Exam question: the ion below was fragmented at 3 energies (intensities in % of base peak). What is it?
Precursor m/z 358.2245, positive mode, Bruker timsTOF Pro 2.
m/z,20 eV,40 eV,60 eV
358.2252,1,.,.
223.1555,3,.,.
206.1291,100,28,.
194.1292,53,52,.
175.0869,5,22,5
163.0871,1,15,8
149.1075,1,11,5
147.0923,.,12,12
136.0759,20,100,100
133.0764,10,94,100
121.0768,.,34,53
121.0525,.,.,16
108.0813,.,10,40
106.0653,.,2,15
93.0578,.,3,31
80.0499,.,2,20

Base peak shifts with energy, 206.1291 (C11H16N3O+) first, then 133.0764 (C8H9N2+) at the top of the ramp.
adduct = [M+H]+
fragments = 206.1291 C11H16N3O+, 194.1292 C10H16N3O+, 175.0869 C10H11N2O+, 163.0871 C9H11N2O+, 149.1075 C9H13N2+, 147.0923 C9H11N2+, 136.0759 C8H10NO+, 133.0764 C8H9N2+
formula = C19H27N5O2
smiles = CC(C)c1[nH]ccc1C(=O)NCC1CCC(=O)N(C)C1c1cnn(C)c1
